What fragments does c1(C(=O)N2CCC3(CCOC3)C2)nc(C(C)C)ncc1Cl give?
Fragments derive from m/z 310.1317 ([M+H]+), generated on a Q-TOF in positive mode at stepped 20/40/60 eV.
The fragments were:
>30%: 112.990 [C4H2ClN2+] 155.038 [C7H8ClN2+] 310.132 [C15H21ClN3O2+]
5-30%: 85.979 212.059 [C9H11ClN3O+]
<5%: 77.039 [C6H5+] 81.070 [C6H9+] 91.054 [C7H7+] 93.070 [C7H9+] 96.081 [C6H10N+] 110.097 [C7H12N+] 111.081 [C7H11O+] 157.053 [C7H10ClN2+] 183.032 [C8H8ClN2O+] 200.059 [C8H11ClN3O+]
Collision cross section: 171.5
